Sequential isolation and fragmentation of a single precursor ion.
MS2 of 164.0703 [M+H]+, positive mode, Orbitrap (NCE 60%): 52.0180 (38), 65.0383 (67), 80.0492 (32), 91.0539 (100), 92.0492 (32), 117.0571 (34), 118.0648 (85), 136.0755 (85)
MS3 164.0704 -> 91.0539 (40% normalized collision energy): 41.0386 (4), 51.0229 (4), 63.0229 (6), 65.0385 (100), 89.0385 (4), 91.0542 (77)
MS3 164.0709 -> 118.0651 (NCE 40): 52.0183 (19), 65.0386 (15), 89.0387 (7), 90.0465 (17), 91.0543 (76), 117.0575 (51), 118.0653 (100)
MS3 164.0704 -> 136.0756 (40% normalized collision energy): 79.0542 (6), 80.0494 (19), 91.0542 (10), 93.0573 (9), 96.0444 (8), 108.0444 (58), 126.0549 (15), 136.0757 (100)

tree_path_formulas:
C9H10NO2+ -(CH2O2)-> C8H8N+
C9H10NO2+ -(CO)-> C8H10NO+
FORMULA	C9H9NO2
SMILES	C1(c2cncc(C(=O)O)c2)CC1
NAME	5-cyclopropylnicotinic acid
